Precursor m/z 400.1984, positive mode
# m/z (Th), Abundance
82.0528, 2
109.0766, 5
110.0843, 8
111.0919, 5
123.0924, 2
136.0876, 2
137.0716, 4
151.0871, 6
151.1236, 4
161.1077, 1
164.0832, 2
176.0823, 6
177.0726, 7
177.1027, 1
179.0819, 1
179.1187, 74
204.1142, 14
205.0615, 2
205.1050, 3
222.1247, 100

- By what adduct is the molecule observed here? [M+H]+
- Monoisotopic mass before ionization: 399.1907
- What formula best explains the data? C20H25N5O4
- Give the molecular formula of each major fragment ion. 222.1247 C11H16N3O2+; 204.1142 C11H14N3O+; 179.1187 C10H15N2O+; 176.0823 C9H10N3O+; 151.0871 C8H11N2O+; 111.0919 C6H11N2+; 110.0843 C6H10N2+; 109.0766 C6H9N2+
- Functional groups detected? methoxy, benzene ring, imidazole
- Candidate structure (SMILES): CCn1ccnc1C1OCCCC1Nc1nc(-c2ccc(OC)c(OC)c2)no1
- Instrument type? Bruker timsTOF Pro 2
- Collision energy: 40 eV
- Collision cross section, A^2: 200.3
